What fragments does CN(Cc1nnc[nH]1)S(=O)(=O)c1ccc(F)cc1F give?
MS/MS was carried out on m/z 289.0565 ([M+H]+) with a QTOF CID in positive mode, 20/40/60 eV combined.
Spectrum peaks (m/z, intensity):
strong (>30%): 289.057 82.041 176.982
medium (5-30%): 175.029 113.021 83.049 208.025 129.016 220.025 101.021
weak (<5%): 141.027 111.068 246.015 258.015
Collision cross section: 160.2
